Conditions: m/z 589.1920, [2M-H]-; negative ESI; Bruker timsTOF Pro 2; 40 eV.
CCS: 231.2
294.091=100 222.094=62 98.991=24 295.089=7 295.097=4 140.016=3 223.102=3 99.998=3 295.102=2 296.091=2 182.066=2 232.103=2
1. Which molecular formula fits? C13H17N3O3S
2. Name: 1-(4-methyl-1,2,3-thiadiazole-5-carbonyl)-octahydro-1H-indole-2-carboxylic acid
3. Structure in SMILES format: Cc1nnsc1C(=O)N1C(C(=O)O)CC2CCCCC21
